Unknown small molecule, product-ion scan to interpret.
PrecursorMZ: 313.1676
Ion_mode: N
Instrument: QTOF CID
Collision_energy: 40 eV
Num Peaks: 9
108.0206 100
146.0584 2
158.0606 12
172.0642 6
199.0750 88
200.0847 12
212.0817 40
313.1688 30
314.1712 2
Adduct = [M-H]-
Formula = C17H22N4O2
Groups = amide; tertiary amine; benzene ring; morpholine; pyrazole
Smiles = Cc1cccc(C(=O)Nc2cnn(CCN3CCOCC3)c2)c1
